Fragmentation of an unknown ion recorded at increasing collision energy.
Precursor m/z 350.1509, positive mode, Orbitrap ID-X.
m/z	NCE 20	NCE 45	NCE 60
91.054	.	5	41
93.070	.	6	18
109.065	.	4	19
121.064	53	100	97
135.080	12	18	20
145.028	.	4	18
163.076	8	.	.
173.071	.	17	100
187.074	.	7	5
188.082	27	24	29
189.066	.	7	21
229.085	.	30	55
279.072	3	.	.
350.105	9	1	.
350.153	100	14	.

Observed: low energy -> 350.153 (C20H20N3O3+) base peak; high energy -> 173.071 (C10H9N2O+) base peak.
Q: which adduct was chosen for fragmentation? [M+H]+. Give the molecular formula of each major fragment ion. 189.066 C10H9N2O2+; 188.082 C10H10N3O+; 173.071 C10H9N2O+; 135.080 C9H11O+; 121.064 C8H9O+; 109.065 C7H9O+; 93.070 C7H9+; 91.054 C7H7+. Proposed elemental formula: C20H19N3O3. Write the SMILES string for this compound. CCc1nc2cc(-c3noc(CCc4ccccc4OC)n3)ccc2o1.
